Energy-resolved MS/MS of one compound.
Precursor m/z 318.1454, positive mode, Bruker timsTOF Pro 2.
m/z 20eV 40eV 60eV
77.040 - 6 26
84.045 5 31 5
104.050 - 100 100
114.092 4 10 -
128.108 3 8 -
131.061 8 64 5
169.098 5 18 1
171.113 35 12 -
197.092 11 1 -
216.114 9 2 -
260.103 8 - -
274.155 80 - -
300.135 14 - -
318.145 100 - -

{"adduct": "[M+H]+", "fragments": "300.135 C16H18N3O3+, 274.155 C15H20N3O2+, 131.061 C8H7N2+, 114.092 C6H12NO+, 84.045 C4H6NO+, 77.040 C6H5+", "formula": "C16H19N3O4", "smiles": "CC1CN(C(=O)Cn2nc(-c3ccccc3)oc2=O)C(C)CO1", "name": "3-[2-(2,5-dimethylmorpholin-4-yl)-2-oxoethyl]-5-phenyl-2,3-dihydro-1,3,4-oxadiazol-2-one"}
